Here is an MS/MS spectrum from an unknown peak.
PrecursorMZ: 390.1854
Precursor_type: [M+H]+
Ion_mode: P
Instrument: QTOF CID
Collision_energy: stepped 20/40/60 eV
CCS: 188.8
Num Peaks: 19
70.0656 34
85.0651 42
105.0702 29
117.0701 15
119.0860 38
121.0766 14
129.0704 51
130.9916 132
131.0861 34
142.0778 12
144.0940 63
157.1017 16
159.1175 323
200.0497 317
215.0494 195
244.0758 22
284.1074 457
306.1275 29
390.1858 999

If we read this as [M+H]+, the neutral should be 390.1854 - 1.0073 = 389.1781 Da.
88 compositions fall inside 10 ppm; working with C20H27N3O3S (+2.1 ppm; RDBE 9).
Explained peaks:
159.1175 C12H15+, loss of C8H13N3O3S
144.0940 C11H12+, loss of C9H16N3O3S
130.9916 C3H3N2O2S+, loss of C17H25NO
129.0704 C10H9+, loss of C10H19N3O3S
85.0651 C5H9O+, loss of C15H19N3O2S
Fragment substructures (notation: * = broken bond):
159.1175 *CCCC(*)c1cc(C)ccc1C
144.0940 *CCC(*)c1cc(C)ccc1C
130.9916 *n1cc(S(*)(=O)=O)cn1
129.0704 *CC(*)c1cc(C)ccc1C
Result: 4-{[2-(2,5-dimethylphenyl)pyrrolidin-1-yl]sulfonyl}-1-(oxan-4-yl)-1H-pyrazole | C20H27N3O3S | S(=O)(=O)(c1cnn(C2CCOCC2)c1)N1CCCC1c1cc(C)ccc1C
